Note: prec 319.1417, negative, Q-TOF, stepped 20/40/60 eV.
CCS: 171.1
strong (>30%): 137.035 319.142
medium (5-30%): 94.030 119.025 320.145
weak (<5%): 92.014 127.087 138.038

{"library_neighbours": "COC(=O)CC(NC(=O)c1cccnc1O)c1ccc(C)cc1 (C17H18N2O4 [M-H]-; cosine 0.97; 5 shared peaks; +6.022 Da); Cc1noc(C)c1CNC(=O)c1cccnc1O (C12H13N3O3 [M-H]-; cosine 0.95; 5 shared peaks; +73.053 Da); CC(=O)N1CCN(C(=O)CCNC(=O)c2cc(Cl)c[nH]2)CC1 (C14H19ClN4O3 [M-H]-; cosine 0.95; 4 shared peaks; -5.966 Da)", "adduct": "[M-H]-", "neutral_mass": "320.1485", "formula": "C15H20N4O4", "smiles": "CC(=O)N1CCN(C(=O)CCNC(=O)c2cccnc2O)CC1"}
